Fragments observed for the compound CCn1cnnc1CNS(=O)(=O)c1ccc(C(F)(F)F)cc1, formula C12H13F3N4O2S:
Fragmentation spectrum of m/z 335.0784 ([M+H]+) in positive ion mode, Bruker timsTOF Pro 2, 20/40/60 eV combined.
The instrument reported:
    70.0408 (rel. 7) C2H4N3+
    82.0407 (rel. 8)
    97.0515 (rel. 11)
    98.0718 (rel. 4) C4H8N3+
    110.0718 (rel. 30) C5H8N3+
    125.0826 (rel. 5) C5H9N4+
    145.0263 (rel. 40) C7H4F3+
    173.0330 (rel. 8)
    208.9884 (rel. 5) C7H4F3O2S+
    306.0524 (rel. 8)
    307.0508 (rel. 2) C10H10F3N4O2S+
    335.0794 (rel. 100) C12H14F3N4O2S+
